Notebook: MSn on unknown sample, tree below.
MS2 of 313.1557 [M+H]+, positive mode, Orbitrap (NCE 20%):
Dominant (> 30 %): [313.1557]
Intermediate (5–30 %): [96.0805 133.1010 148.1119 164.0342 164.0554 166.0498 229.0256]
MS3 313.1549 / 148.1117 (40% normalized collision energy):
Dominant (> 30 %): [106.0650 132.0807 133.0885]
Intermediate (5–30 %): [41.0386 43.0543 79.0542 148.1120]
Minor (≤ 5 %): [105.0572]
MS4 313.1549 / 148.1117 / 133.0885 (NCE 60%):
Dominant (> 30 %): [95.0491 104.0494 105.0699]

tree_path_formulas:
C18H21N2O3+, minus C8H7NO3 gives C10H14N+, minus CH3 gives C9H11N+
Elemental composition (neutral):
C18H20N2O3
Structure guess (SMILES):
Cc1ncc(C(=O)O)cc1C(=O)NCc1ccc(C(C)C)cc1
